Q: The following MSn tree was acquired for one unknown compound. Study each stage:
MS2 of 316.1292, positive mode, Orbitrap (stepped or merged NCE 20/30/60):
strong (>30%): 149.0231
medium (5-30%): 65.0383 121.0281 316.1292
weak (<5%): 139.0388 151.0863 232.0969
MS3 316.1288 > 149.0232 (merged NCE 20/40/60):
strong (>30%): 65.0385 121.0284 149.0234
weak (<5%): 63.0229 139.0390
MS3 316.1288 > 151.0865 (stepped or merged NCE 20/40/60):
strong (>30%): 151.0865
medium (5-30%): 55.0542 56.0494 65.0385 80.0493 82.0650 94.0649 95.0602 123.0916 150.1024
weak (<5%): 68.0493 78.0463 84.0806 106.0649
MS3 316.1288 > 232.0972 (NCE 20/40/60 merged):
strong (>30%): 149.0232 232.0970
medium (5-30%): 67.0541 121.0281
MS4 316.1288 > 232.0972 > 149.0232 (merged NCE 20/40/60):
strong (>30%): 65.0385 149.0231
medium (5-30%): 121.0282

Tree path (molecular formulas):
C16H18N3O4+ -(C8H13N3O)-> C8H5O3+
C16H18N3O4+ -(C8H7NO3)-> C8H11N2O+
C16H18N3O4+ -(C3H4N2O)-> C13H14NO3+ -(C5H9N)-> C8H5O3+
The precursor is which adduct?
[M+H]+
Determine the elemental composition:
C16H17N3O4
Assigned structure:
Nc1cc(C2CCN(C(=O)c3ccc4c(c3)OCO4)CC2)no1
Name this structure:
3-[1-(2H-1,3-BENZODIOXOLE-5-CARBONYL)PIPERIDIN-4-YL]-1,2-OXAZOL-5-AMINE
